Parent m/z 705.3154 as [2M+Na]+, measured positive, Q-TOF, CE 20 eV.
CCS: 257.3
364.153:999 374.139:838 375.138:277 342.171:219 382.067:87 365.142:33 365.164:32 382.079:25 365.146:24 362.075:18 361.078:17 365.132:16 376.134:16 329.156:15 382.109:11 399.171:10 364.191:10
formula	C20H23NO4
fragments	364.153 C20H23NNaO4+
